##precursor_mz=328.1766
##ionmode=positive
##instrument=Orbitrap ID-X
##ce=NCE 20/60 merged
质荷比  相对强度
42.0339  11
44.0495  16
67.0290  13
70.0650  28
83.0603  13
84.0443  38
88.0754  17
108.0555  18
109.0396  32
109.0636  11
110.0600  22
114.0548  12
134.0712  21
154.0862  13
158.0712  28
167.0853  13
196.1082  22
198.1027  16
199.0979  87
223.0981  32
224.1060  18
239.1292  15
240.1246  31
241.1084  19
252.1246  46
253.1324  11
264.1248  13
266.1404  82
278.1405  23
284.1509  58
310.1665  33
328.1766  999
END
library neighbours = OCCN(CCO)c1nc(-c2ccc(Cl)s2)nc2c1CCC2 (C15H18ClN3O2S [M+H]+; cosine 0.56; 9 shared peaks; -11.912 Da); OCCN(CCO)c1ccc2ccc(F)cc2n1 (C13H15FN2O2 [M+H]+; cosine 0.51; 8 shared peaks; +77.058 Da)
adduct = [M+H]+
formula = C17H21N5O2
fragments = 310.1665 C17H20N5O+; 284.1509 C15H18N5O+; 266.1404 C15H16N5+; 252.1246 C14H14N5+; 240.1246 C13H14N5+; 223.0981 C13H11N4+; 84.0443 C4H6NO+
smiles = Cc1cccc(-c2nc3nc(C)cc(N(CCO)CCO)n3n2)c1
name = 2-[(2-HYDROXYETHYL)[5-METHYL-2-(3-METHYLPHENYL)-[1,2,4]TRIAZOLO[1,5-A]PYRIMIDIN-7-YL]AMINO]ETHAN-1-OL
